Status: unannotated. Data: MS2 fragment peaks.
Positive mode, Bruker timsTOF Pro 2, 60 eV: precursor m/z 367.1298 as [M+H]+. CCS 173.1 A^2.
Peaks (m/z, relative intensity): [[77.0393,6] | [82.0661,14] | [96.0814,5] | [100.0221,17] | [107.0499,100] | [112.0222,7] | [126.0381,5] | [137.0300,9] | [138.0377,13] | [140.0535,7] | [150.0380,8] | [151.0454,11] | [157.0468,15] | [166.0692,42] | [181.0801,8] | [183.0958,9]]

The [M+H]+ assignment implies a neutral mass of 367.1298 - 1.0073 = 366.1225 Da.
The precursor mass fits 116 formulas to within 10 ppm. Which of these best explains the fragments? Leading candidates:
C13H18N8O3S +0.7 ppm, 100%
C11H20F2N8S2 +1.3 ppm, 100%
C12H19F5N2O5 +3.0 ppm, 100%
C18H20F2N2O2S +3.2 ppm, 100%
C14H20F2N2O7 -3.6 ppm, 100%
Explained-intensity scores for C18H20F2N2O2S and C13H18N8O3S are indistinguishable; the molecular formula is C18H20F2N2O2S (+3.2 ppm, RDBE 9).
Fragment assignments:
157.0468 C8H7F2O+, loss of C10H14N2OS
151.0454 C8H9NS+, loss of C10H12F2NO2
138.0377 C7H8NS+, loss of C11H13F2NO2
96.0814 C6H10N+, loss of C12H11F2NO2S
82.0661 C5H8N+, loss of C13H13F2NO2S
Substructures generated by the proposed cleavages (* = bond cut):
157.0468 *Cc1ccc(OC(F)F)cc1
82.0661 *C1CCN(*)CC1
Here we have 2-[4-(difluoromethoxy)phenyl]-1-[4-(5-methyl-1,3-thiazol-2-yl)piperidin-1-yl]ethan-1-one, C18H20F2N2O2S, whose SMILES is Cc1cnc(C2CCN(C(=O)Cc3ccc(OC(F)F)cc3)CC2)s1.
